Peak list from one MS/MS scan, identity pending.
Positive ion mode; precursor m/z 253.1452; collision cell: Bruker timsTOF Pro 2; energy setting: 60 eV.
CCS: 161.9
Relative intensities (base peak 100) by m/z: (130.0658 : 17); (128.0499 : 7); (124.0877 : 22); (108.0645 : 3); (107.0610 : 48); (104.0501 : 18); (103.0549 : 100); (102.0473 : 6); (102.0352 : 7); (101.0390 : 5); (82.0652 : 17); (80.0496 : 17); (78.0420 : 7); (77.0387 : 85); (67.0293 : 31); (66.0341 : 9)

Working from [M+H]+: M = 253.1452 - 1.0073 = 252.1379 Da.
With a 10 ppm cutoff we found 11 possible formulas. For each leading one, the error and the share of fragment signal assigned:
C15H16N4 +1.7 ppm, 98%
C12H17FN4O -2.8 ppm, 96%
C14H21ClN2 -5.6 ppm, 83%
C14H20O4 +7.0 ppm, 48%
C9H18F2N4O2 -7.4 ppm, 8%
Candidate C15H16N4 preferred (+1.7 ppm, RDBE 10); candidates such as C12H17FN4O achieve the same coverage only with more heteroatom kinds.
Peak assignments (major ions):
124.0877 C6H10N3+, loss of C9H7N
107.0610 C6H7N2+, loss of C9H10N2
104.0501 C7H6N+, loss of C8H11N3
103.0549 C8H7+, loss of C7H10N4
77.0387 C6H5+, loss of C9H12N4; phenyl
Structure: c1cc(C(C)Nc2nc(C)cc(C)n2)ccc1C#N (C15H16N4).
